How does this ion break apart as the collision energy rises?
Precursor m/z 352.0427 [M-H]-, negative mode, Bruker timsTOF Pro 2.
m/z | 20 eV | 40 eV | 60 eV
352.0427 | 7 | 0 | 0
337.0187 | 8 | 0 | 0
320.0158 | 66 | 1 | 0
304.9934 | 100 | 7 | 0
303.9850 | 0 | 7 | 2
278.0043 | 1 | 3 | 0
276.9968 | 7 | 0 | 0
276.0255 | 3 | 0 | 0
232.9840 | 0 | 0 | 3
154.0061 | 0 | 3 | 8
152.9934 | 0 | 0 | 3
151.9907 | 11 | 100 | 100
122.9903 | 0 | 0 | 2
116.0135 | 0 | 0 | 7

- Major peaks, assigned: 320.0158 C15H11ClNO3S-; 304.9934 C14H8ClNO3S-
- Provide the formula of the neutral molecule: C16H16ClNO4S
- Enter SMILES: O(C)C(=O)C(NC(=O)Cc1ccsc1)c1ccc(OC)c(Cl)c1
- Compound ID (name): methyl 2-(3-chloro-4-methoxyphenyl)-2-[2-(thiophen-3-yl)acetamido]acetate
